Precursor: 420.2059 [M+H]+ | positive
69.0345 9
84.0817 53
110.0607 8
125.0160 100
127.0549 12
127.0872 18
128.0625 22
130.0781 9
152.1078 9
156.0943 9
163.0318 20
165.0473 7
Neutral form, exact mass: 419.1976
Candidate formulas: C20H35ClNO4P (-1.4 ppm), C22H30ClN3O3 (+2.5 ppm), C17H30ClF4N3O2 (+5.6 ppm), C16H30F4N3O3P (+6.0 ppm), C22H27F2N3O3 (-8.2 ppm); 111 CHNOPSFCl formulas within 10 ppm
What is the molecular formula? C22H30ClN3O3
For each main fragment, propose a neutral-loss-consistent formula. 128.0625 C10H8+, 125.0160 C7H6Cl+, 84.0817 C5H10N+
Notable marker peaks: 125.0160 = chlorobenzyl; 84.0817 = tetrahydropyridinium (piperidine type)
Double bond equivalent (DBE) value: 9
Q: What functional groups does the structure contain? amide; urea; benzene ring; piperidine; aryl chloride
Predicted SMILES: O=C(NCC1(c2ccc(Cl)cc2)CCOCC1)NC1CCN(C(=O)C2CC2)CC1
Instrument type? Bruker timsTOF Pro 2
Collision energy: 60 eV
CCS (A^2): 196.0
